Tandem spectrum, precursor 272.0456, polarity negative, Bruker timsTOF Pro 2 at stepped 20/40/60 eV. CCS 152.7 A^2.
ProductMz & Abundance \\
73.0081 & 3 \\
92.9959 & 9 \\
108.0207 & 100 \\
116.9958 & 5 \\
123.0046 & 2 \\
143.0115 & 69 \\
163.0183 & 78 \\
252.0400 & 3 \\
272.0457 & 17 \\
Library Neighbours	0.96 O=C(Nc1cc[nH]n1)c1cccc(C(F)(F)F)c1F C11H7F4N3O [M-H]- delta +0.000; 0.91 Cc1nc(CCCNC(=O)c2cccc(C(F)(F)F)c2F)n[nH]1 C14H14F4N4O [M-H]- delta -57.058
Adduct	[M-H]-
Neutral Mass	273.0525
Formula	C11H7F4N3O
Fragments	252.0400 C11H5F3N3O-; 163.0183 C7H3F4-; 143.0115 C7H2F3-; 108.0207 C4H2N3O-
Rdbe	8
Smiles	c1(C(=O)Nc2cn[nH]c2)cccc(C(F)(F)F)c1F
Name	2-fluoro-N-(1H-pyrazol-4-yl)-3-(trifluoromethyl)benzamide
